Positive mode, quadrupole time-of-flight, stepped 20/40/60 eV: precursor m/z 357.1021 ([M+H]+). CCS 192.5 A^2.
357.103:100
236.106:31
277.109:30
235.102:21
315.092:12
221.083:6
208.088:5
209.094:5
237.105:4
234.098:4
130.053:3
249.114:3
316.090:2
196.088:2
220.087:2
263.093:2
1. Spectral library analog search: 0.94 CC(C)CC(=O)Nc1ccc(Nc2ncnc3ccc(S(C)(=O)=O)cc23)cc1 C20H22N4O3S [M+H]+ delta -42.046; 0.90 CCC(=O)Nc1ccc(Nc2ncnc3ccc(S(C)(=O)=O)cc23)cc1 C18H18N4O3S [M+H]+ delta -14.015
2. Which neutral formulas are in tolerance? C17H16N4O3S (+1.4 ppm), C16H21ClN2O3S (-3.7 ppm), C17H16F4N2S (-6.2 ppm), C15H26Cl2O3S (-8.8 ppm); 114 CHNOPSFCl formulas within 10 ppm
3. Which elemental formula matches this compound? C17H16N4O3S
4. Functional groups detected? amide; sulfone; aniline nitrogen; benzene ring; pyrimidine
5. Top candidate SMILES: CC(=O)Nc1ccc(Nc2ncnc3ccc(S(C)(=O)=O)cc23)cc1
